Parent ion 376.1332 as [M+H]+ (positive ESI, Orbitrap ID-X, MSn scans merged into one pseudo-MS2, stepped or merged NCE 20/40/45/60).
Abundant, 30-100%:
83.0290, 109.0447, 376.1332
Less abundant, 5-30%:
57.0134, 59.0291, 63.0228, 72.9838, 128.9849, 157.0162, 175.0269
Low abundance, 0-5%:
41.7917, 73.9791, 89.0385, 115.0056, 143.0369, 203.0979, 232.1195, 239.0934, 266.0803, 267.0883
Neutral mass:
375.1262
Possible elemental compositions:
C14H24ClF2NO6 (-0.3 ppm), C11H27ClN5O3PS (-0.4 ppm), C18H19ClFN5O (-0.8 ppm), C15H22FN3O5S (-1.3 ppm), C13H19ClF5N5 (+2.7 ppm); 51 CHNOPSFCl formulas within 5 ppm
Molecular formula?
C18H19ClFN5O
Which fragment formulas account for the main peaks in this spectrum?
157.0162 C6H6ClN2O+, 128.9849 C4H2ClN2O+, 109.0447 C7H6F+
Diagnostic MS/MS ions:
109.0447 = fluorobenzyl
Predicted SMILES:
CCn1cc(Cl)c(C(=O)Nc2c(C)nn(Cc3cccc(F)c3)c2C)n1
Assigned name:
4-chloro-1-ethyl-N-[1-(3-fluorobenzyl)-3,5-dimethyl-1H-pyrazol-4-yl]-1H-pyrazole-3-carboxamide
